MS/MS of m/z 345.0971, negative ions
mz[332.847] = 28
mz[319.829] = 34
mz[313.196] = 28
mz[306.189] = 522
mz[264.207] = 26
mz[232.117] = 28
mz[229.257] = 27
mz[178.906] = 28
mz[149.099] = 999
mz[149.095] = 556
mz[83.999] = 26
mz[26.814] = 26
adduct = [M-H]-
formula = C17H13F3N4O
precursor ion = C17H12F3N4O-
smiles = c1(C(=O)NCc2cccc(C(F)(F)F)c2)cnn(-c2cccnc2)c1
instrument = Bruker timsTOF Pro 2
collision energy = 20/40/60 eV combined
ccs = 200.4
